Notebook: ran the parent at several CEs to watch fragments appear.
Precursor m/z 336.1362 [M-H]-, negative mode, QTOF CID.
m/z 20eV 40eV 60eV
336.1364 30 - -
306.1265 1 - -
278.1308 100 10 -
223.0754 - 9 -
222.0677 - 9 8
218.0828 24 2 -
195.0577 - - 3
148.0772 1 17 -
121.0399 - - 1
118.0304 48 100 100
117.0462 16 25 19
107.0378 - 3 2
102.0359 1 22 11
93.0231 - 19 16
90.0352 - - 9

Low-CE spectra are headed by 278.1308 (C17H16N3O-); high-CE spectra are headed by 118.0304 (C7H4NO-).
formula: C19H19N3O3
smiles: N#Cc1ccc(OCC(=O)NCc2ccnc(OCC3CC3)c2)cc1
